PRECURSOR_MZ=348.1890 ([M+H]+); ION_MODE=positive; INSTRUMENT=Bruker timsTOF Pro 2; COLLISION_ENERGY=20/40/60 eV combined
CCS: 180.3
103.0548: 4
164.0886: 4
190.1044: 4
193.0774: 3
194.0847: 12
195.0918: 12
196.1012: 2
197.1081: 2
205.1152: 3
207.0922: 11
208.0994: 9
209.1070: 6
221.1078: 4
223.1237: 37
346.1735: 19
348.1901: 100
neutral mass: 347.1809
formula: C19H23F2N3O
smiles: FC(F)COCCN1CCC(c2nccc(-c3ccccc3)n2)CC1
